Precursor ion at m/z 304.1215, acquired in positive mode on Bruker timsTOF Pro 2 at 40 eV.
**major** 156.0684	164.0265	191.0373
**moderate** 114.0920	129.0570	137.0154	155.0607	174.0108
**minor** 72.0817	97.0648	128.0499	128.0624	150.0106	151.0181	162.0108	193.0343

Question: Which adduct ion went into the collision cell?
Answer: [M+H]+
Question: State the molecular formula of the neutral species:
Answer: C16H18ClN3O
Question: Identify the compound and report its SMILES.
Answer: OC12CC1CCN(Cc1c[nH]nc1-c1cccc(Cl)c1)C2
